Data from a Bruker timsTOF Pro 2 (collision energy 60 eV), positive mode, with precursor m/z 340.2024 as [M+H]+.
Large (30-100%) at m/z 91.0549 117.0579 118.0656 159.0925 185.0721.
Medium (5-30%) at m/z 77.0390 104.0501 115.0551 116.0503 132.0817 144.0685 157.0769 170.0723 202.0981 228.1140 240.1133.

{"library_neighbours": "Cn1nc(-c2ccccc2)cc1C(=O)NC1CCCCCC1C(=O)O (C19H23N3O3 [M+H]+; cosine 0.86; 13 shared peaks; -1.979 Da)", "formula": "C20H25N3O2", "fragments": "185.0721 C11H9N2O+; 159.0925 C10H11N2+; 118.0656 C8H8N+; 117.0579 C8H7N+; 91.0549 C7H7+", "smiles": "c1(-c2cc(C(=O)NC3CCOC4(CCCC4)C3)n(C)n2)ccccc1", "name": "1-methyl-N-{6-oxaspiro[4.5]decan-9-yl}-3-phenyl-1H-pyrazole-5-carboxamide"}
